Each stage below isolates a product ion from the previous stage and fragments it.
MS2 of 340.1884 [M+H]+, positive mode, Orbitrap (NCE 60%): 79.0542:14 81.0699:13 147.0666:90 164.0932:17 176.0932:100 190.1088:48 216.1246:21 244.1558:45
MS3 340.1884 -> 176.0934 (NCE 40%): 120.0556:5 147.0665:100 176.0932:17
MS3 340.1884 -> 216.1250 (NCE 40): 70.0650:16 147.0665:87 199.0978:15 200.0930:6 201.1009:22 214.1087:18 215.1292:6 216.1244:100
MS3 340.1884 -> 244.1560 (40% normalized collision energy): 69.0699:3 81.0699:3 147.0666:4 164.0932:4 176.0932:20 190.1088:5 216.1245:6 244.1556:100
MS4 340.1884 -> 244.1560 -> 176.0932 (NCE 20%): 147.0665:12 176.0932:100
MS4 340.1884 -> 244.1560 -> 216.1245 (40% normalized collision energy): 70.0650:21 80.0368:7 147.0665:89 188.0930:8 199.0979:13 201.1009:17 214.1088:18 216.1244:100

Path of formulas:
C17H22N7O+ -(C9H12N2O)-> C8H10N5+
C17H22N7O+ -(C6H8N2O)-> C11H14N5+
C17H22N7O+ -(C4H4N2O)-> C13H18N5+ -(C5H8)-> C8H10N5+
C17H22N7O+ -(C4H4N2O)-> C13H18N5+ -(C2H4)-> C11H14N5+
Suggest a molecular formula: C17H21N7O
Putative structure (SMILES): c12cnn(C)c1nc(C)nc2N1CCC(Cn2cnccc2=O)CC1
